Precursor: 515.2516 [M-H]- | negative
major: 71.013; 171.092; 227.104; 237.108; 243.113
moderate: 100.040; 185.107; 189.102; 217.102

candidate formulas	C18H42FN8O2PS2 (-1.0 ppm), C28H46Cl2O2S (-1.3 ppm), C29H35F3N2O3 (-2.1 ppm); 120 CHNOPSFCl formulas within 5 ppm
formula	C29H35F3N2O3
precursor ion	C29H34F3N2O3-
fragments	227.104 C13H14F3-; 189.102 C11H13N2O-; 185.107 C12H13N2-; 171.092 C11H11N2-; 100.040 C4H6NO2-; 71.013 C3H3O2-
class	Benzenoids > Benzene and substituted derivatives > Trifluoromethylbenzenes
smiles	CCc1cc(C(C)=NOCc2ccc(C3CCCCC3)c(C(F)(F)F)c2)ccc1CN1CC(C(=O)O)C1
name	Siponimod
instrument	Orbitrap ID-X
collision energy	NCE 45%
